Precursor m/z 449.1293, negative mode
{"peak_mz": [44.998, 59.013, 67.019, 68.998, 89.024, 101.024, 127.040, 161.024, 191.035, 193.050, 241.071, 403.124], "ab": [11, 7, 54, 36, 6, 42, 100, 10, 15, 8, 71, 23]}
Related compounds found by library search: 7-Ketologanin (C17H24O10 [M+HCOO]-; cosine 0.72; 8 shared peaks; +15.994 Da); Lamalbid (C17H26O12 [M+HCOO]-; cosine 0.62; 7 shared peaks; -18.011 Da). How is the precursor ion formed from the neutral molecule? [M+HCOO]-. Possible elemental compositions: C15H20N10S2 (-0.7 ppm), C17H24O11 (-1.9 ppm), C13H27Cl2FN6OS (-4.2 ppm), C16H28ClF2O5P (-4.9 ppm); 85 CHNOPSFCl formulas within 5 ppm. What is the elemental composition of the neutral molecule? C17H24O11. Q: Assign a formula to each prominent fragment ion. 241.071 C11H13O6-; 127.040 C6H7O3-; 101.024 C4H5O3-; 68.998 C3HO2-; 67.019 C4H3O-. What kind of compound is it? Prenol lipids / Terpene glycosides. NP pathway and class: Terpenoids / Monoterpenoids. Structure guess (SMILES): COC(=O)C1=COC(OC2OC(CO)C(O)C(O)C2O)C2C1C=CC2(O)CO. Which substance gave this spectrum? Gardenoside. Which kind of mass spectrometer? Orbitrap ID-X, MSn scans merged into one pseudo-MS2. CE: NCE 15/20/40/60 merged.
